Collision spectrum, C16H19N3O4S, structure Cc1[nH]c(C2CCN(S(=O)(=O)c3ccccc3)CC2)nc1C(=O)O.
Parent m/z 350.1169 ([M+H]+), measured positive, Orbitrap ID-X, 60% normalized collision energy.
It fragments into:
large (over 30%): 163.110 [C9H13N3+],82.065 [C5H8N+],108.068 [C6H8N2+]
medium (5 to 30%): 82.052 [C4H6N2+],153.066 [C7H9N2O2+],190.098 [C10H12N3O+],134.084 [C8H10N2+],121.076 [C7H9N2+],56.049 [C3H6N+],135.092 [C8H11N2+],95.049,135.055 [C7H7N2O+]
